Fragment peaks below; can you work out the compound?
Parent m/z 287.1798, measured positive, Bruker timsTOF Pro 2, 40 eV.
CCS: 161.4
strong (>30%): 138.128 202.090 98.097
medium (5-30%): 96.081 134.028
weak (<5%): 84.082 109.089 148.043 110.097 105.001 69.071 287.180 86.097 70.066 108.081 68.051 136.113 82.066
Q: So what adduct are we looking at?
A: [M+H]+
Q: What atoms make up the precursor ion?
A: C14H27N2O2S+
Q: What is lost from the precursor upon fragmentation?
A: C5H11N (piperidine) to 202.090
Q: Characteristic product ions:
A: 84.082 = tetrahydropyridinium (piperidine type)
Q: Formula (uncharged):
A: C14H26N2O2S
Q: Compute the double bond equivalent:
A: 3
Q: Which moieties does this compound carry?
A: tertiary amine; sulfonamide; piperidine
Q: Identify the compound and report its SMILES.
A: O=S(=O)(C1CC1)N1CCC(CN2CCCCC2)CC1
Q: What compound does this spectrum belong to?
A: 1-(cyclopropanesulfonyl)-4-[(piperidin-1-yl)methyl]piperidine
